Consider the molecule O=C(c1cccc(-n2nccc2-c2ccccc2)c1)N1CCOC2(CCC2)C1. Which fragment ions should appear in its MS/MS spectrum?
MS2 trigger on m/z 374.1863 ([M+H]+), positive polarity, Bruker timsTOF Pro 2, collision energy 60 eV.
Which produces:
#|mass|I %|Annotation
1|193.0768|100|
2|218.0846|25|C15H10N2+
3|166.0661|16|C12H8N+
4|192.0764|14|
5|191.0734|9|
6|165.0707|9|
7|247.0872|4|C16H11N2O+
8|190.0673|3|
9|217.0782|3|C15H9N2+
10|116.0502|2|C8H6N+
Ion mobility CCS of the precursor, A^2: 193.9
